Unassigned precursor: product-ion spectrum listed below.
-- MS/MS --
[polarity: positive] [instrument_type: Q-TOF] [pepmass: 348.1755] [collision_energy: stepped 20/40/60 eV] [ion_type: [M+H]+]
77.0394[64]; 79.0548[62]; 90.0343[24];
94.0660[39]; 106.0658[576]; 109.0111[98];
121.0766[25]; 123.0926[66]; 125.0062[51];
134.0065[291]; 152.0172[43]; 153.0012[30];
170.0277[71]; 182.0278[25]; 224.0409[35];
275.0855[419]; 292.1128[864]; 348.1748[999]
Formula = C18H25N3O2S
Smiles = Cc1cccnc1CNCc1ccccc1S(=O)(=O)NC(C)(C)C
